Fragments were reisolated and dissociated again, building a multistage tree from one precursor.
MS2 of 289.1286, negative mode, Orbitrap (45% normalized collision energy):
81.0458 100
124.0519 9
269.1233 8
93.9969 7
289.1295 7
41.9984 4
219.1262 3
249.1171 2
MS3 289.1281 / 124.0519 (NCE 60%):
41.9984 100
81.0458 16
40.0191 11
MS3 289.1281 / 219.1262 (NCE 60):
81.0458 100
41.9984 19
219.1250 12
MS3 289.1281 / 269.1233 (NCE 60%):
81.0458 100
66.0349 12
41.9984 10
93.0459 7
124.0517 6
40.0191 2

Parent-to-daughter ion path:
C12H16F3N4O-, minus C7H10F3N gives C5H6N3O-
C12H16F3N4O-, minus CHF3 gives C11H15N4O-
C12H16F3N4O-, minus FH gives C12H15F2N4O-
1. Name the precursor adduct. [M-H]-
2. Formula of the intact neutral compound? C12H17F3N4O
3. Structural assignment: Cc1ncc(C(=O)NC2CCN(CC(F)(F)F)CC2)[nH]1
